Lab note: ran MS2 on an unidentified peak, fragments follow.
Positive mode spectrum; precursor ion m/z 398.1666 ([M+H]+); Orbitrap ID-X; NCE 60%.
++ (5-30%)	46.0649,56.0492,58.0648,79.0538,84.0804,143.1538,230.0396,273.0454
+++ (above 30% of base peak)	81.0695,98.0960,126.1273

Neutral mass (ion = [M+H]+): 398.1666 - 1.0073 = 397.1593 Da.
Taking C17H21F6N3O from the 56 candidates at 5 ppm (+1.1 ppm error, RDBE 6).
Diagnostic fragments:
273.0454 C9H7F6N2O+, loss of C8H15N
230.0396 C8H6F6N+, loss of C9H16N2O
143.1538 C8H19N2+, loss of C9H3F6NO
126.1273 C8H16N+, loss of C9H6F6N2O
98.0960 C6H12N+, loss of C11H10F6N2O
81.0695 C6H9+, loss of C11H13F6N3O
79.0538 C6H7+, loss of C11H15F6N3O
56.0492 C3H6N+, loss of C14H16F6N2O
46.0649 C2H8N+, loss of C15H14F6N2O
It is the C17H21F6N3O compound drawn as FC(F)(F)c1cc(NC(=O)NC2CCCCC2N(C)C)cc(C(F)(F)F)c1.
